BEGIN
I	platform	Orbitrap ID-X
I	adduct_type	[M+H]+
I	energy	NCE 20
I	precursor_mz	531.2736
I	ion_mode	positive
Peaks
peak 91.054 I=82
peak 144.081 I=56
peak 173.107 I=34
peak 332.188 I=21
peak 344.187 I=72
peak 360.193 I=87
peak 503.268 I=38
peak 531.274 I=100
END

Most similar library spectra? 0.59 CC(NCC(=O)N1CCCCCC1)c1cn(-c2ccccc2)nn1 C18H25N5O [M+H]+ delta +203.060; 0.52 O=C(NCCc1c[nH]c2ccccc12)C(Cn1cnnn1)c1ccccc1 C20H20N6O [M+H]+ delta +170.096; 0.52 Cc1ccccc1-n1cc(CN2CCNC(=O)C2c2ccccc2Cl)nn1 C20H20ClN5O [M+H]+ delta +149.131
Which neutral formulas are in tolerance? C23H36F2N6O6 (-0.2 ppm), C30H30N10 (+1.6 ppm), C24H32F2N10O2 (-2.7 ppm), C19H38ClF3N10S (+4.0 ppm), C23H45ClFN2O6P (-4.6 ppm); 137 CHNOPSFCl formulas within 5 ppm
Give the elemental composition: C30H30N10
Annotate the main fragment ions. 360.193 C20H22N7+; 91.054 C7H7+
How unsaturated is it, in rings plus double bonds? 21
Q: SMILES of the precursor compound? c1ccc(Cn2cc(CN(Cc3cn(Cc4ccccc4)nn3)Cc3cn(Cc4ccccc4)nn3)nn2)cc1
